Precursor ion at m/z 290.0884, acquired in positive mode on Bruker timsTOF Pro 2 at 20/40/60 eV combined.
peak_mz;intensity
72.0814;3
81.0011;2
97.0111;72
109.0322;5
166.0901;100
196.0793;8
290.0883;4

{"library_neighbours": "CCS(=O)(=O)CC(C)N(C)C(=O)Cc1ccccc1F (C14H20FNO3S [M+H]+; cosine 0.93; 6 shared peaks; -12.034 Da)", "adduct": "[M+H]+", "formula": "C12H19NO3S2", "fragments": "196.0793 C10H14NOS+; 166.0901 C6H16NO2S+; 97.0111 C5H5S+", "rdbe": "4", "smiles": "c1ccsc1CC(=O)N(C)C(C)CS(=O)(=O)CC"}
